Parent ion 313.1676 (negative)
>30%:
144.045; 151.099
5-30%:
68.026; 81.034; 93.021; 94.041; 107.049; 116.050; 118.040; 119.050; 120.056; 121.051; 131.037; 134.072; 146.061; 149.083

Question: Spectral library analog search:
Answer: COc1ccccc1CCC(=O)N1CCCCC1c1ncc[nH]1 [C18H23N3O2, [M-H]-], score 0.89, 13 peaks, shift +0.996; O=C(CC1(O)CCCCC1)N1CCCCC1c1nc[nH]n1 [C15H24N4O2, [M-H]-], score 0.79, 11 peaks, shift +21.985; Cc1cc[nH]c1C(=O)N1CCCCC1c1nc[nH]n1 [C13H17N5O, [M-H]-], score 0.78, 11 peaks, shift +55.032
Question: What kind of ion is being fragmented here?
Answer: [M-H]-
Question: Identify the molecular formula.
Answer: C17H22N4O2
Question: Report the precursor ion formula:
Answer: C17H21N4O2-
Question: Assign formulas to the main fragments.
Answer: 151.099 C7H11N4-, 146.061 C9H8NO-, 144.045 C9H6NO-, 119.050 C8H7O-, 107.049 C7H7O-
Question: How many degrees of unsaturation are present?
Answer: 9
Question: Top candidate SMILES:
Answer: COc1ccccc1CCC(=O)N1CCCCC1c1nc[nH]n1
Question: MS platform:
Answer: Bruker timsTOF Pro 2
Question: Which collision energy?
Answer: 60 eV
Question: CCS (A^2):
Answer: 176.5
